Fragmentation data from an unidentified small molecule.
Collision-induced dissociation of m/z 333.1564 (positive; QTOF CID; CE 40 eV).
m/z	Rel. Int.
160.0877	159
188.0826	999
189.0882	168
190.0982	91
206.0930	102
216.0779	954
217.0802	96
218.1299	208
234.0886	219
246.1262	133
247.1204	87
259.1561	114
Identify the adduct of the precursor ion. [M+H]+
Write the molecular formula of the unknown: C16H20N4O4
Proposed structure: CCC(C(=O)O)N(C)C(=O)c1cc(C2CC2)nc2c1c(=O)[nH]n2C
Which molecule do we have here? 2-(1-{6-cyclopropyl-1-methyl-3-oxo-1H,2H,3H-pyrazolo[3,4-b]pyridin-4-yl}-N-methylformamido)butanoic acid
